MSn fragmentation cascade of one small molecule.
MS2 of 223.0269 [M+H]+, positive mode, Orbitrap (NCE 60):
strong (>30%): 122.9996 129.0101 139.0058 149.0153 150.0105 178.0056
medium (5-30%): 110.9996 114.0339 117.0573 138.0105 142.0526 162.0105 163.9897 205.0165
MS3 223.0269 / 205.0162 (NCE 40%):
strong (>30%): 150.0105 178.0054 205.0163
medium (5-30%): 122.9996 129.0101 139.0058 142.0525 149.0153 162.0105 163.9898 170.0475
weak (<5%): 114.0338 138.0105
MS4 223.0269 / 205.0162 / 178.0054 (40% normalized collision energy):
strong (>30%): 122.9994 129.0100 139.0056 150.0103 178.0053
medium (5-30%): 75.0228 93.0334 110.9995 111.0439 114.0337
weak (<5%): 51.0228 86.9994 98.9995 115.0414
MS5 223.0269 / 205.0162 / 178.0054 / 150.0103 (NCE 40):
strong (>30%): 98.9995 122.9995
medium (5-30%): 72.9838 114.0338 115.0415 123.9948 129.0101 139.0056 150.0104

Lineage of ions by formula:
C10H8ClN2O2+, minus H2O gives C10H6ClN2O+, minus CHN gives C9H5ClNO+, minus CO gives C8H5ClN+
- Provide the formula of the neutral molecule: C10H7ClN2O2
- Any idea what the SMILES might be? O=C(O)c1cn[nH]c1-c1cccc(Cl)c1
